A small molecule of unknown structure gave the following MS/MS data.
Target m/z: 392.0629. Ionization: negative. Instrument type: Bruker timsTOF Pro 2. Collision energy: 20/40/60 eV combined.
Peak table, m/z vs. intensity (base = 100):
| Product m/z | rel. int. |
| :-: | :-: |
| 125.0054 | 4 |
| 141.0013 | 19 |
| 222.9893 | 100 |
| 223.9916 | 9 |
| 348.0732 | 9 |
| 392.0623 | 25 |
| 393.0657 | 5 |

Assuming [M-H]-, subtracting the adduct gives 392.0629 + 1.0073 = 393.0702 Da for the neutral.
formula_candidates=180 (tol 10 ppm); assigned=C18H19NO5S2; error=-0.7 ppm; rdbe=10
Main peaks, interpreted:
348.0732 C17H18NO3S2-, loss of carbon dioxide (CO2)
222.9893 C10H7O2S2-, loss of C8H11NO3
141.0013 C6H5O2S-, loss of C12H13NO3S
125.0054 C6H5OS-, loss of C12H13NO4S
Answer: C18H19NO5S2, CC1C(C(=O)O)CCCN1C(=O)c1ccc(S(=O)(=O)c2ccccc2)s1
